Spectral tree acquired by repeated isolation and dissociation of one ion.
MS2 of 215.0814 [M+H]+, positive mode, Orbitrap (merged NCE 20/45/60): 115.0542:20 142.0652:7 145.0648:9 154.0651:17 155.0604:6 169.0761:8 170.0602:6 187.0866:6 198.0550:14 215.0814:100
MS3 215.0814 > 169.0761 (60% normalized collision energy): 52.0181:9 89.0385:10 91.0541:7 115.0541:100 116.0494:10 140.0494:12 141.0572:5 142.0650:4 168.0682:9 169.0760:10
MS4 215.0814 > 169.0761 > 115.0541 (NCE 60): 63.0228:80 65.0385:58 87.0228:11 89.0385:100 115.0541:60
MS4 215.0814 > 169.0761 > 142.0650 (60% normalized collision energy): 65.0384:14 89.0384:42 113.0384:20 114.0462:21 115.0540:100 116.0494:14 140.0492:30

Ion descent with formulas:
C12H11N2O2+ -(CH2O2)-> C11H9N2+ -(C2H2N2)-> C9H7+
C12H11N2O2+ -(CH2O2)-> C11H9N2+ -(CHN)-> C10H8N+
Q: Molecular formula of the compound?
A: C12H10N2O2
Q: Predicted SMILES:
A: Nc1ncc(C(=O)O)cc1-c1ccccc1
